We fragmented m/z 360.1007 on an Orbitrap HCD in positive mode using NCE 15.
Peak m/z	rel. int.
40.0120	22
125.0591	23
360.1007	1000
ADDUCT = [M+H]+
CANDIDATE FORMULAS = C17H17N3O4S (-1.5 ppm), C15H11F2N7O2 (-2.2 ppm), C10H23ClN5O3PS (-3.8 ppm); 54 CHNOPSFCl formulas within 5 ppm
FORMULA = C17H17N3O4S
SMILES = S(=O)(=O)(Nc1cnc2c(c1)CCO2)c1ccc(N2CCCC2=O)cc1
